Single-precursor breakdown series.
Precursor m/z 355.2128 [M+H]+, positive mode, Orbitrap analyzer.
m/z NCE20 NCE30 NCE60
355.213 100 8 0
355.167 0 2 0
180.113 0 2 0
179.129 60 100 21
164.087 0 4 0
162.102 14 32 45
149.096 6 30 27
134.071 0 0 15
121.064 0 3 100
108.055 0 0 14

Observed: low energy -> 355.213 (C20H27N4O2+) base peak; high energy -> 121.064 (C8H9O+) base peak.
Main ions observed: 179.129 C9H15N4+, 162.102 C9H12N3+, 149.096 C10H13O+, 134.071 C7H8N3+, 121.064 C8H9O+, 108.055 C5H6N3+. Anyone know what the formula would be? C20H26N4O2. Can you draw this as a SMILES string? CCC(C(=O)NC1CCCN(c2cccnn2)C1)c1ccc(OC)cc1. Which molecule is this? 2-(4-methoxyphenyl)-N-[1-(pyridazin-3-yl)piperidin-3-yl]butanamide.
